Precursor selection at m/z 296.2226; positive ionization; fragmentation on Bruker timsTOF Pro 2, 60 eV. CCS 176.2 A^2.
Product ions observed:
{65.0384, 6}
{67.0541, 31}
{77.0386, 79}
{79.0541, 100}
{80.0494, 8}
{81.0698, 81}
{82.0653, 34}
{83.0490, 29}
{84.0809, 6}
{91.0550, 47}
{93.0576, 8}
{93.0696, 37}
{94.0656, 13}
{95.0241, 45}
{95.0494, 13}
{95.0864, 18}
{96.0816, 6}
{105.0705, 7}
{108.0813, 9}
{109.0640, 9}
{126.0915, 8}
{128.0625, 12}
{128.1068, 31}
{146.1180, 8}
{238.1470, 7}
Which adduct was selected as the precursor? [M+H]+. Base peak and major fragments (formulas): 81.0698 C6H9+, 79.0541 C6H7+, 77.0386 C6H5+. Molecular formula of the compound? C17H29NO3. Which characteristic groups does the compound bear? amide, alcohol, piperidine. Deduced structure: CC(C)=CC1C(C(=O)N2CCC(CO)(CO)CC2)C1(C)C.
